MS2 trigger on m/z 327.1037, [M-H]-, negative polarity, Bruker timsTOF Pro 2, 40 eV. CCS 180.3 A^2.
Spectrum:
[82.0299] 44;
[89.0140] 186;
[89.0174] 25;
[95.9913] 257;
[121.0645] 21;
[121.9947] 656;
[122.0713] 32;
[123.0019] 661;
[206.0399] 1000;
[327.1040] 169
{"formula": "C15H16N6OS", "rdbe": "11", "smiles": "N#Cc1ccsc1NC(=O)CN1CCn2c(nnc2C2CC2)C1", "name": "N-(3-cyanothiophen-2-yl)-2-{3-cyclopropyl-5H,6H,7H,8H-[1,2,4]triazolo[4,3-a]pyrazin-7-yl}acetamide"}
